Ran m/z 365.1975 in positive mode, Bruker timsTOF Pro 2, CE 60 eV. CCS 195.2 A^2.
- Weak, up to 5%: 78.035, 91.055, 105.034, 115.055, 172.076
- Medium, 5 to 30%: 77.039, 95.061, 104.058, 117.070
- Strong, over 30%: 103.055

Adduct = [M+H]+
Formula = C21H24N4O2
Smiles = Cc1nc(CCC(=O)Nc2cc(CN(C)C)ccn2)oc1-c1ccccc1
